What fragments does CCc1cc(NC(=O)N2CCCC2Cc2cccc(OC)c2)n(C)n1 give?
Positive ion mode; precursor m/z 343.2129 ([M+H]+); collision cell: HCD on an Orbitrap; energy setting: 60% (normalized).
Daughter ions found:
[70.0648, 25] "C4H8N+",[96.0553, 3] "C4H6N3+",[111.0915, 2] "C6H11N2+",[117.0572, 2] "C8H7N+",[121.0646, 12] "C8H9O+",[124.0504, 39] "C5H6N3O+",[132.0806, 3] "C9H10N+",[137.0582, 2] "C6H7N3O+",[147.0808, 2] "C10H11O+",[152.0817, 100] "C7H10N3O+",[190.1226, 3] "C12H16NO+",[200.1069, 2] "C13H14NO+"
